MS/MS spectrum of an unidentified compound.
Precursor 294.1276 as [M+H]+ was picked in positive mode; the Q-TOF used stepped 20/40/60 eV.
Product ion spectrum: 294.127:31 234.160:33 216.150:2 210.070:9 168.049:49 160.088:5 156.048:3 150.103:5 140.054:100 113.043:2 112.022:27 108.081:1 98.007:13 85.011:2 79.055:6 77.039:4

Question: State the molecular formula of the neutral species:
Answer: C14H19N3O2S
Question: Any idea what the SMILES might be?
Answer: CC(C)(C)c1nc(Cn2c3c(sc2=O)CCCC3)no1
